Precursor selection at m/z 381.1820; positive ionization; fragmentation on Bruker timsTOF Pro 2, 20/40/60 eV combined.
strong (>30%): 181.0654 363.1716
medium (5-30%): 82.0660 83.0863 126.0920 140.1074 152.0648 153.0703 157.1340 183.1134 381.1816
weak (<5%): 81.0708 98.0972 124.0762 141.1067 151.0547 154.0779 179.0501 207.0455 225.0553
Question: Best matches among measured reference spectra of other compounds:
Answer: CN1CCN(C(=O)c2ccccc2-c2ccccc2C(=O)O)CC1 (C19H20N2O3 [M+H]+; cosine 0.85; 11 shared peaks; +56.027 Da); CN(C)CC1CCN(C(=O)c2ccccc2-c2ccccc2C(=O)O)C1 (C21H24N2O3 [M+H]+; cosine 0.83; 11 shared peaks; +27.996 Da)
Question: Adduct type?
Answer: [M+H]+
Question: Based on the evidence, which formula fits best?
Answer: C22H24N2O4
Question: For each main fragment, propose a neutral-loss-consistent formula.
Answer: 363.1716 C22H23N2O3+, 183.1134 C9H15N2O2+, 181.0654 C13H9O+, 153.0703 C12H9+, 140.1074 C8H14NO+, 126.0920 C7H12NO+, 83.0863 C6H11+, 82.0660 C5H8N+
Question: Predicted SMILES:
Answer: CNC(=O)CC1CCN(C(=O)c2ccccc2-c2ccccc2C(=O)O)CC1
